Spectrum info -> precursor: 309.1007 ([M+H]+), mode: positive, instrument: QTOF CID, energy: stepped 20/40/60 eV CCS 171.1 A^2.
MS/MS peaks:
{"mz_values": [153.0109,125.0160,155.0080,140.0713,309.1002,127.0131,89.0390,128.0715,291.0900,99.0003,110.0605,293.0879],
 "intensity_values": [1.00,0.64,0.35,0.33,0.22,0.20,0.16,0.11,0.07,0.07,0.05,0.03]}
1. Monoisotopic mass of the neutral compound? 308.0928
2. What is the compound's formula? C15H17ClN2O3
3. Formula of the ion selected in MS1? C15H18ClN2O3+
4. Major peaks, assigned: 153.0109 C8H6ClO+; 140.0713 C7H10NO2+; 125.0160 C7H6Cl+
5. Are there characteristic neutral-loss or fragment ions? 125.0160 = chlorobenzyl
6. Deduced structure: Cc1ccc(C(=O)N2CC3(CC(O)CNC3=O)C2)cc1Cl
